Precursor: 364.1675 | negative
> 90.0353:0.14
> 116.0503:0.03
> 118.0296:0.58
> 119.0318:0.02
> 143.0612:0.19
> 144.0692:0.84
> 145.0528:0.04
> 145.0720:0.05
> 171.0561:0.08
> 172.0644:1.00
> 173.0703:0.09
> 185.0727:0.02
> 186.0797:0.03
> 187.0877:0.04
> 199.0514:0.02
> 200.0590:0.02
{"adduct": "[M-H]-", "formula": "C21H23N3O3", "smiles": "COc1cccc(-c2nc(C(=O)OCCCc3cccc(C)n3)c(C)[nH]2)c1", "instrument": "Bruker timsTOF Pro 2", "collision_energy": "60 eV", "ccs": "195.9"}
